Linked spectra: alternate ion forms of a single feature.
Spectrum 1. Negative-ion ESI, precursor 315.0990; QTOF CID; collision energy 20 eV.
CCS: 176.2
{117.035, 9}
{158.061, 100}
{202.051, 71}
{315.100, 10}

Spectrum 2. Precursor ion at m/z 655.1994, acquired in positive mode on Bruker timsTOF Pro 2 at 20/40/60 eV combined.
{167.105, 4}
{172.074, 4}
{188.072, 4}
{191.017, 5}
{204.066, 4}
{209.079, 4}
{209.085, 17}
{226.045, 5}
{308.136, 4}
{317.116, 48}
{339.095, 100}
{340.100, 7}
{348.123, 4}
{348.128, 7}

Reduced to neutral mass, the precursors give 316.1063 from 315.0990 as [M-H]-; 316.1051 from 655.1994 as [2M+Na]+.
formula: C16H16N2O5
fragments: from the [M-H]- precursor, 158.061 C10H8NO-
smiles: Cc1nc(-c2ccccc2)oc1C(=O)N1CCOCC1C(=O)O
